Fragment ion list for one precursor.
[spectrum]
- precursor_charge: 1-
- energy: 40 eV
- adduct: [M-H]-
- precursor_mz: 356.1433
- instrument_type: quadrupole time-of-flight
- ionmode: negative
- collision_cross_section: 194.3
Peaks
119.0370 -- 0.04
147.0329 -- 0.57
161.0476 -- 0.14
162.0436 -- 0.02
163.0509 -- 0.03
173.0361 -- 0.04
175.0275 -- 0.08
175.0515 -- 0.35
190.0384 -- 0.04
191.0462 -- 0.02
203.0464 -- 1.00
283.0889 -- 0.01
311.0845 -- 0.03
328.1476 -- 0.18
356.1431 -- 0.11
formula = C19H20FN3O3
smiles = CN(C)C(CNC(=O)c1ccc2c(c1)OCC(=O)N2)c1cccc(F)c1
